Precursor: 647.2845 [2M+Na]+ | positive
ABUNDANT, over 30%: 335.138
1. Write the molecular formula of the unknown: C18H20N2O3
2. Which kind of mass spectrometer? Bruker timsTOF Pro 2
3. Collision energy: 20/40/60 eV combined
4. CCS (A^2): 251.6
